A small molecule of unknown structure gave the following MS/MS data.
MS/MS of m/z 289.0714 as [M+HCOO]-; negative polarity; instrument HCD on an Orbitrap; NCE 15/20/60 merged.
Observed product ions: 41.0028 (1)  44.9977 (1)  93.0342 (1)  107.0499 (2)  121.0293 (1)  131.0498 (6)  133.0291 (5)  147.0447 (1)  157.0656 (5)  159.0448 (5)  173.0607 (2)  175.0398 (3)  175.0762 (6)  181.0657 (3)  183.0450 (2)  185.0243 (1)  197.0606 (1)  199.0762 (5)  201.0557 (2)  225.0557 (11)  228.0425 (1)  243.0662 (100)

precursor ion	C15H13O6-
neutral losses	CH2O2 (formic acid from the adduct) to 243.0662
formula	C14H12O4
name	Gnetol
smiles	Oc1cc(O)cc(C=Cc2c(O)cccc2O)c1
